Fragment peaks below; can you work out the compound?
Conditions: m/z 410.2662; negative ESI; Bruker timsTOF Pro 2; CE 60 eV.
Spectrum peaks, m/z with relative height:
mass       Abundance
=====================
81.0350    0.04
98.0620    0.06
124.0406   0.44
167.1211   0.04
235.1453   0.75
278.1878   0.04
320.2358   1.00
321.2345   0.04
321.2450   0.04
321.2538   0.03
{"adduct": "[M+HCOO]-", "formula": "C20H35N3O3", "smiles": "CC(O)C(NC(=O)C1CC1)C(=O)NCC1(N2CCCCC2)CCCCC1"}
